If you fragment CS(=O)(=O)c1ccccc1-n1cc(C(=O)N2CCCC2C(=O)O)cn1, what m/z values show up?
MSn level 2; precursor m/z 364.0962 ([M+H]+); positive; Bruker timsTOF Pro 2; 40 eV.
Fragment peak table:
peak_mz=114.0470 | rel=3
peak_mz=143.0375 | rel=6
peak_mz=159.0325 | rel=5
peak_mz=170.0482 | rel=6
peak_mz=222.0225 | rel=9
peak_mz=249.0335 | rel=100
